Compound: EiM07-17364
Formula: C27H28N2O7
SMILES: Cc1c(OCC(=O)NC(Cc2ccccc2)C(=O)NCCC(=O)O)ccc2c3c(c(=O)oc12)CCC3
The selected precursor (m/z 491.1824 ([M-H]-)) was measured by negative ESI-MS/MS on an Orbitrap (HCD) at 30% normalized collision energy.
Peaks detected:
71.013  3% | 74.024  3% | 88.040  4% | 203.082  4% | 204.066  8% | 214.087  13% | 215.070  100% | 218.082  4% | 227.070  2% | 229.086  3% | 235.108  2% | 253.073  3% | 272.092  4% | 362.139  2% | 419.162  7%
